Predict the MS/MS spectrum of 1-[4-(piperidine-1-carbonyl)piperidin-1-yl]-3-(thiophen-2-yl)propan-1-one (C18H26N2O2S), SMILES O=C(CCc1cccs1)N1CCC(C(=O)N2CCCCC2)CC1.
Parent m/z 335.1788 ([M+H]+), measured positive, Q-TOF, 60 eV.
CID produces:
INTENSE, 30-100%:
84.081 [C5H10N+] / 86.097 [C5H12N+] / 97.011 [C5H5S+] / 112.077 [C6H10NO+]
MODERATE, 5-30%:
69.070 [C5H9+] / 98.097 [C6H12N+] / 168.139 [C10H18NO+]
FAINT, 0-5%:
111.027 [C6H7S+] / 197.165 [C11H21N2O+]
